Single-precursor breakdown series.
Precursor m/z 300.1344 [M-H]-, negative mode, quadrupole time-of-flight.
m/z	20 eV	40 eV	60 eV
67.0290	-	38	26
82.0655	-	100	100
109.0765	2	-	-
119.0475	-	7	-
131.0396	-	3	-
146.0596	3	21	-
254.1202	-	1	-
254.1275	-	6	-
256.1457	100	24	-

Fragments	256.1457 C15H18N3O-, 146.0596 C9H8NO-, 67.0290 C3H3N2-
Formula	C16H19N3O3
Smiles	CCCn1nccc1C(=O)Nc1cccc(C(C)C(=O)O)c1
Name	2-[3-(1-propyl-1H-pyrazole-5-amido)phenyl]propanoic acid
